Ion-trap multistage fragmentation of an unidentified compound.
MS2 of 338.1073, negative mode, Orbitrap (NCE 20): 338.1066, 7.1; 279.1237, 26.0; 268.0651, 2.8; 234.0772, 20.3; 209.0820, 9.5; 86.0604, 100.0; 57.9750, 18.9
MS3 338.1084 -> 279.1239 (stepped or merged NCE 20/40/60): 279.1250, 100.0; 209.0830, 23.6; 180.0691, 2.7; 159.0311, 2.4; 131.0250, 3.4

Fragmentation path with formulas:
C17H16N5OS- -(CHNS)-> C16H15N4O-
- Precursor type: [M-H]-
- State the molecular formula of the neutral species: C17H17N5OS
- Structure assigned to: N-butyryl-N'-(2-phenyl-2H-1,2,3-benzotriazol-5-yl)thiourea
- Propose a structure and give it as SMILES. CCCC(=O)NC(=S)Nc1ccc2nn(-c3ccccc3)nc2c1
